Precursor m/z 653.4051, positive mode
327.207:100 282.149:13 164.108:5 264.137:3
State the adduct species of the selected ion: [2M+H]+. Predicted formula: C20H26N2O2. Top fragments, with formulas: 327.207 C20H27N2O2+, 282.149 C18H20NO2+, 164.108 C10H14NO+. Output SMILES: CN(C)Cc1ccc(C(=O)Nc2cc(C(C)(C)C)ccc2O)cc1. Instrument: Bruker timsTOF Pro 2. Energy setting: 40 eV. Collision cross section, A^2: 261.3.
